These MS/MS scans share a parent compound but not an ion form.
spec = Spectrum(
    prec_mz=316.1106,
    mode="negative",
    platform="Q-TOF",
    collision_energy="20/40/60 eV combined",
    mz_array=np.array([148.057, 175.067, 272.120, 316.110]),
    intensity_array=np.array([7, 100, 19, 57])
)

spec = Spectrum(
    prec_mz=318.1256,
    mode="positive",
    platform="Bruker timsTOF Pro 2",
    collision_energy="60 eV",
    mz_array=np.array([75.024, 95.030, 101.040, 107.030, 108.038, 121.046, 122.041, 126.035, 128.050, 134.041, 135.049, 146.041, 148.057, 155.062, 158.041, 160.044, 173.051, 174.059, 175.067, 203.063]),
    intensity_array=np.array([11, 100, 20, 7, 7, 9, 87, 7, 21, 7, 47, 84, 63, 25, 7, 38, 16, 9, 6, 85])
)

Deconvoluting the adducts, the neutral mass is 317.1179 from 316.1106 as [M-H]-, 317.1183 from 318.1256 as [M+H]+.
Formula	C16H16FN3O3
Fragments	from the [M+H]+ precursor, 203.063 C11H8FN2O+, 173.051 C10H6FN2+, 160.044 C9H5FN2+, 146.041 C9H5FN+, 95.030 C6H4F+
Smiles	Cc1cn(-c2ccc(F)cc2)nc1C(=O)NC(C(=O)O)C1CC1
